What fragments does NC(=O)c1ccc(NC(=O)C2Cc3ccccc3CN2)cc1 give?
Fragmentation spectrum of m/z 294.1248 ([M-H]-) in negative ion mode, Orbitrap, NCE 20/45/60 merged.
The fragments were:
41.998 6
92.050 52
117.045 8
135.056 95
190.062 3
294.125 100
